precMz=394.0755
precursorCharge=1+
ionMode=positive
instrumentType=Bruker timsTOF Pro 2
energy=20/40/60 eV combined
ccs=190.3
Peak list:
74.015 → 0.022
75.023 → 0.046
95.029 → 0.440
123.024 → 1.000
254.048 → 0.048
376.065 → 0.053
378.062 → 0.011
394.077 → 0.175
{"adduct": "[M+H]+", "neutral_mass": "393.0680", "formula": "C21H13ClFN3O2", "fragments": "376.065 C21H12ClFN3O+, 123.024 C7H4FO+, 95.029 C6H4F+", "name": "N-[4-chloro-2-(3-hydroxyquinoxalin-2-yl)phenyl]-2-fluorobenzamide", "smiles": "O=C(Nc1ccc(Cl)cc1-c1nc2ccccc2nc1O)c1ccccc1F"}
